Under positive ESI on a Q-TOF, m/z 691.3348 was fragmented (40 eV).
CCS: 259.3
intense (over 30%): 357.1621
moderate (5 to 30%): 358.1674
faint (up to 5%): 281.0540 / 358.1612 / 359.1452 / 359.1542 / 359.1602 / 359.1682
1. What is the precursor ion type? [2M+Na]+
2. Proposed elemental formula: C18H26N2O2S
3. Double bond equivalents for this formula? 7
